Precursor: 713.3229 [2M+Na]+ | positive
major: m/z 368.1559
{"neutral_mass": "345.1664", "formula": "C16H22F3N3O2", "instrument": "Bruker timsTOF Pro 2", "collision_energy": "20 eV", "ccs": "260.5"}
